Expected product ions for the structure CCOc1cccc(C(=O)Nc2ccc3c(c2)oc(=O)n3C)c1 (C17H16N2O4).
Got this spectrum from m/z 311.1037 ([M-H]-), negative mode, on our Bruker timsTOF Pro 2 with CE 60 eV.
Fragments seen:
m/z (Th) & Relative \\
175.016 & 999 \\
92.028 & 206 \\
132.008 & 102 \\
77.015 & 69 \\
196.042 & 37 \\
119.024 & 36 \\
238.038 & 27 \\
239.048 & 22 \\
